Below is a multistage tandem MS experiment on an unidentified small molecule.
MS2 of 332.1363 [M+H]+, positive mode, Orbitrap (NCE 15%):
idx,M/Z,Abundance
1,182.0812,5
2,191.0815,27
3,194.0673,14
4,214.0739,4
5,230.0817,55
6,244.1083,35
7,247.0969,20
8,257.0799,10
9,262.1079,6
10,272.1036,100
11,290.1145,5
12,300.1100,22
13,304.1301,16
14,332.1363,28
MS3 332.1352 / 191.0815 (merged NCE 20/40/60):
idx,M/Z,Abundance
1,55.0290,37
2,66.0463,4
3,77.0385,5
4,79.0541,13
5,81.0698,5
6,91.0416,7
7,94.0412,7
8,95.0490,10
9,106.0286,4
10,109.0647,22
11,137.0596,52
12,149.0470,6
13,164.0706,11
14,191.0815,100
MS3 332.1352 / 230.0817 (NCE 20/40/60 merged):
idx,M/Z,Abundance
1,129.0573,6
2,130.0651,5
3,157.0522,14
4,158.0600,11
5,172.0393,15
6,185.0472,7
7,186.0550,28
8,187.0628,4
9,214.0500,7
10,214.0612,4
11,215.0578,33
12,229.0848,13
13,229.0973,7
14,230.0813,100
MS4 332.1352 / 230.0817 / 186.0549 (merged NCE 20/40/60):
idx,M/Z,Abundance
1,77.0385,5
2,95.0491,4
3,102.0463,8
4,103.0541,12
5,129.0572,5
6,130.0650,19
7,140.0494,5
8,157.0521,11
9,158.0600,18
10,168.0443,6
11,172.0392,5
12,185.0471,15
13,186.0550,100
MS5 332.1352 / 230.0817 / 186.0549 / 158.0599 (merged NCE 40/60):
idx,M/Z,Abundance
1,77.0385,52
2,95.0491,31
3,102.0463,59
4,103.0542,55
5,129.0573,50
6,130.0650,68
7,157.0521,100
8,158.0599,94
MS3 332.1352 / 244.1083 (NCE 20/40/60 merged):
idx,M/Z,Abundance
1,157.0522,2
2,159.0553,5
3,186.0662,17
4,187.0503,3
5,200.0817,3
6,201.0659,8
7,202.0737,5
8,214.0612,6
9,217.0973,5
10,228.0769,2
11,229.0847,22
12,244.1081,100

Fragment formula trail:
C15H18N5O4+, minus C2H6N4O gives C13H12NO3+, minus C2H4O gives C11H8NO2+, minus CO gives C10H8NO+
1. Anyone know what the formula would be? C15H17N5O4
2. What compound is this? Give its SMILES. COC(=O)C1=C(C)Nc2nnnn2C1c1ccc(OC)cc1OC
